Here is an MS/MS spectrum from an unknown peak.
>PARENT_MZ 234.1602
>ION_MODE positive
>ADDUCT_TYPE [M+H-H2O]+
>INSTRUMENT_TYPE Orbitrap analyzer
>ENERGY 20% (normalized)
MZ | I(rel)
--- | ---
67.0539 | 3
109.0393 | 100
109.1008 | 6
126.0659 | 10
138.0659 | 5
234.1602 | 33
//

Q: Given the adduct [M+H-H2O]+, what is the neutral mass? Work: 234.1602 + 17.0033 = 251.1635 Da.
Considering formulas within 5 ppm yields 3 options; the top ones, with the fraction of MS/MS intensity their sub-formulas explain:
C13H21N3O2 +0.4 ppm, 100%
C10H22FN3O3 -4.1 ppm, 7%
Note: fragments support C13H21N3O2 best. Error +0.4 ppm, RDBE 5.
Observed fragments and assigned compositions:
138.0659 C6H8N3O+, loss of C7H12
126.0659 C5H8N3O+, loss of C8H12
109.1008 C8H13+, loss of C5H7N3O
109.0393 C5H5N2O+, loss of C8H15N
Everything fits N-[(1-hydroxycycloheptyl)methyl]-1-methyl-1H-pyrazole-4-carboxamide, C13H21N3O2, SMILES n1cc(C(=O)NCC2(O)CCCCCC2)cn1C.
